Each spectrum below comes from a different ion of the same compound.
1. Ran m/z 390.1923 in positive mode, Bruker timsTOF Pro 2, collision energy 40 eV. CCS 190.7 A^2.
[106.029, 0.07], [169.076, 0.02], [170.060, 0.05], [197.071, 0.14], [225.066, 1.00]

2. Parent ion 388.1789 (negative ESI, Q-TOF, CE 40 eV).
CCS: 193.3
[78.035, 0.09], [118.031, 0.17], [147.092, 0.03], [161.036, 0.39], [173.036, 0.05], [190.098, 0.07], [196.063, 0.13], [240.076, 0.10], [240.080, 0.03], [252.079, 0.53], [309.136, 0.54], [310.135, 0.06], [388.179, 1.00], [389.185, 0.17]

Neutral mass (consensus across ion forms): 389.1850 from 390.1923 as [M+H]+; 389.1862 from 388.1789 as [M-H]-
1. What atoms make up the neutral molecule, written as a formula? C22H23N5O2
2. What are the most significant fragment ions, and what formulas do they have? from the [M+H]+ precursor, 225.066 C13H9N2O2+, 197.071 C12H9N2O+, 170.060 C11H8NO+, 106.029 C6H4NO+
3. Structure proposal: Cc1n[nH]c(C)c1C1CCCN1C(=O)c1cccc(NC(=O)c2cccnc2)c1
